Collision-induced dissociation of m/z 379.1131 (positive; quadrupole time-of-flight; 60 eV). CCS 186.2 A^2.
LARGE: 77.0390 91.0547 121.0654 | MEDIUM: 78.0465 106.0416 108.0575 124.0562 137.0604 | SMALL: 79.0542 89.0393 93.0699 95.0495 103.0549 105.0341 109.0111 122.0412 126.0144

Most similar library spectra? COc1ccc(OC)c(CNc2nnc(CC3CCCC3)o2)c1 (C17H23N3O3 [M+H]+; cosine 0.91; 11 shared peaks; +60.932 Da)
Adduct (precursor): [M+H]+
Which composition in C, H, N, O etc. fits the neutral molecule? C18H19FN2O4S
What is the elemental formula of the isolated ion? C18H20FN2O4S+
What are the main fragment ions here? 108.0575 C7H8O+; 106.0416 C7H6O+; 91.0547 C7H7+; 78.0465 C6H6+; 77.0390 C6H5+
Molecular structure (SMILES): COc1ccc(S(=O)(=O)NC2CCN(c3ccccc3F)C2=O)c(C)c1
Which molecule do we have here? N-[1-(2-fluorophenyl)-2-oxopyrrolidin-3-yl]-4-methoxy-2-methylbenzene-1-sulfonamide
